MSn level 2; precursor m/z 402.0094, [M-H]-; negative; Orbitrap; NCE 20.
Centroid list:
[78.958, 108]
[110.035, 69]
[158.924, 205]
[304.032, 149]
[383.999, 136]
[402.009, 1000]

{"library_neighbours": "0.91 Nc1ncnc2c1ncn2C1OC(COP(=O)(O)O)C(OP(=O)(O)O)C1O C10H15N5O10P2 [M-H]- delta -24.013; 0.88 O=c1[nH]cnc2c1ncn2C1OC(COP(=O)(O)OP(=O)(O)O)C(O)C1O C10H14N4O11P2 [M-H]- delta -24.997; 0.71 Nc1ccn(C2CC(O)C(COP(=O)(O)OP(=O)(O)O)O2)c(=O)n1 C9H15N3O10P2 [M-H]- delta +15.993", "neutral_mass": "403.0182", "formula": "C9H15N3O11P2", "neutral_losses": "H2O (water) to 383.999, H3O4P (phosphoric acid) to 304.032", "diagnostic_ions": "78.958 = metaphosphate", "np_class": "Carbohydrates > Nucleosides", "smiles": "Nc1ccn(C2OC(COP(=O)(O)OP(=O)(O)O)C(O)C2O)c(=O)n1", "name": "Cytidine 5'-diphosphate"}
